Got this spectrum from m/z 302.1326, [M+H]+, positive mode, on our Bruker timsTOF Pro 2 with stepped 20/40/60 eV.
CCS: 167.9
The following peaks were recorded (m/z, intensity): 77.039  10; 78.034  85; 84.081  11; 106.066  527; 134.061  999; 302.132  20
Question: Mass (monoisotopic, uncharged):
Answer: 301.1249
Question: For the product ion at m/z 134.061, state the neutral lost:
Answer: C8H12N2S
Question: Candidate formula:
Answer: C16H19N3OS
Question: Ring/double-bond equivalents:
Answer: 9
Question: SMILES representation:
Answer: O=C(CCc1ccccn1)N1CCCCC1c1nccs1
